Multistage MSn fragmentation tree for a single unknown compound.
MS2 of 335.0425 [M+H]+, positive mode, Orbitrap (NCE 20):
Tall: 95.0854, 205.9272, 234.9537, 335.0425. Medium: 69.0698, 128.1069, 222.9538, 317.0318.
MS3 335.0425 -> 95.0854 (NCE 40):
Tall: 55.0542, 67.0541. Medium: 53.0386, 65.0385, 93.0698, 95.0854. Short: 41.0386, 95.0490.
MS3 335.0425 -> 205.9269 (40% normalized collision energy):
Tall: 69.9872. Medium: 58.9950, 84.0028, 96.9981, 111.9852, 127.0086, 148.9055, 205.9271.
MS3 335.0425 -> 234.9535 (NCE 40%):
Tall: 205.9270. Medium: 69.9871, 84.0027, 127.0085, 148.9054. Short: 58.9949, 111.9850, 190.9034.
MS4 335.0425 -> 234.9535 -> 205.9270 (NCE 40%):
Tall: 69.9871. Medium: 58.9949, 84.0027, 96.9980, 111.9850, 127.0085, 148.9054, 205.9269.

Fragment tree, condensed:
C12H20BrN2O2S+ -(C5H9BrN2O2S)-> C7H11+
C12H20BrN2O2S+ -(C7H15NO)-> C5H5BrNOS+
C12H20BrN2O2S+ -(C6H12O)-> C6H8BrN2OS+ -(CH3N)-> C5H5BrNOS+
{"formula": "C12H19BrN2O2S", "smiles": "COc1nsc(CNCC(CO)CC2CC2)c1Br"}
